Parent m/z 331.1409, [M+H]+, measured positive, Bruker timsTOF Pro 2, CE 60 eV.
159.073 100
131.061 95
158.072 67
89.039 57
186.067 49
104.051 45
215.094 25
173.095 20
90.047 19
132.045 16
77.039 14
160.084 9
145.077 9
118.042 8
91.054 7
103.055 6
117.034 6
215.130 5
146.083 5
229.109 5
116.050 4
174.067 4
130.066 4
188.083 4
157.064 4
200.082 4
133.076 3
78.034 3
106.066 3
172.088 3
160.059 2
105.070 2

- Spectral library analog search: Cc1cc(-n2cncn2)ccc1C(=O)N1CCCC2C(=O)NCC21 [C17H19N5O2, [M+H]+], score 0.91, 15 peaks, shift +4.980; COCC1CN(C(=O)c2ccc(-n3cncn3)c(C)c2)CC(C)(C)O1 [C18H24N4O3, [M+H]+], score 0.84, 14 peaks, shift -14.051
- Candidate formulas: C9H15F5N8 (-1.1 ppm), C12H25F2N2O2PS (-1.9 ppm), C16H18N4O4 (+2.5 ppm), C14H20F2N4OS (+3.1 ppm), C14H15FN8O (-5.0 ppm); 56 CHNOPSFCl formulas within 10 ppm
- Based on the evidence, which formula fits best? C16H18N4O4
- What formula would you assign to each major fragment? 215.094 C11H11N4O+, 186.067 C10H8N3O+, 158.072 C9H8N3+, 132.045 C8H6NO+, 104.051 C7H6N+, 90.047 C7H6+, 89.039 C7H5+, 77.039 C6H5+
- Degrees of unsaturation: 10
- Substructure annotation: carboxylic acid, amide, benzene ring, morpholine
- Propose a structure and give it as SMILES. Cc1cc(-n2cncn2)ccc1C(=O)N1CCOC(CC(=O)O)C1
- Compound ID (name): 2-{4-[2-methyl-4-(1H-1,2,4-triazol-1-yl)benzoyl]morpholin-2-yl}acetic acid
